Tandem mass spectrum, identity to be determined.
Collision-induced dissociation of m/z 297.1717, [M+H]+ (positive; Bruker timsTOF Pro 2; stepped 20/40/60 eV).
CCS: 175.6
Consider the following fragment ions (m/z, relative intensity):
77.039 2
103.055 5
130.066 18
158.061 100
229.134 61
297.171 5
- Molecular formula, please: C17H20N4O
- Top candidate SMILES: Cc1[nH]c2ccccc2c1C(=O)NCC(C)Cn1ccnc1
